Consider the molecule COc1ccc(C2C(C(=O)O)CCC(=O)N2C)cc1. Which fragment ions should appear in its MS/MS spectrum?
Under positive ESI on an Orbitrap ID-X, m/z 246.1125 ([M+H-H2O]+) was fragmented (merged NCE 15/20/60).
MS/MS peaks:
55.018[3] "C3H3O+"
58.028[16] "C2H4NO+"
91.054[8] "C7H7+"
102.046[7] "C8H6+"
115.054[6] "C9H7+"
130.041[6] "C9H6O+"
132.057[5] "C9H8O+"
144.057[3] "C10H8O+"
145.064[25] "C10H9O+"
147.080[4] "C10H11O+"
173.060[100] "C11H9O2+"
204.102[4] "C12H14NO2+"
215.070[37] "C13H11O3+"
218.118[5] "C13H16NO2+"
246.112[13] "C14H16NO3+"
